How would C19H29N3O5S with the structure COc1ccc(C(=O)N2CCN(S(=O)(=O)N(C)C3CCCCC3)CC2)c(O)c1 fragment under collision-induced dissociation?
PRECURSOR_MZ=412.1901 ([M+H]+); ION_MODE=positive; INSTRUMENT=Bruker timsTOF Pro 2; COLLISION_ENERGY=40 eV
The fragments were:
# Large [30-100%]
151.0399 [C8H7O3+]
# Medium [5-30%]
87.0921 [C4H11N2+]	149.0389
# Small [0-5%]
95.0501 [C6H7O+]	114.1286 [C7H16N+]	262.1592
Collision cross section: 199.3
